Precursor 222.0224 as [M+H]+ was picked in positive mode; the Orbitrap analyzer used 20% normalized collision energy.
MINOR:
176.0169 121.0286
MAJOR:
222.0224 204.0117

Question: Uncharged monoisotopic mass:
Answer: 221.0147
Question: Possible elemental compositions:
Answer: C8HF2N5O (+0.9 ppm), C10H7NO3S (+2.1 ppm), C5H10F3NOS2 (-2.1 ppm), C10H5ClFN3 (-2.2 ppm); 7 CHNOPSFCl formulas within 5 ppm
Question: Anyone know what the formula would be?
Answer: C10H7NO3S
Question: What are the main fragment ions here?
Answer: 204.0117 C10H6NO2S+
Question: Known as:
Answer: 3-(1,3-thiazol-2-yloxy)benzoic acid
Question: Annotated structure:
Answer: O=C(O)c1cccc(Oc2nccs2)c1
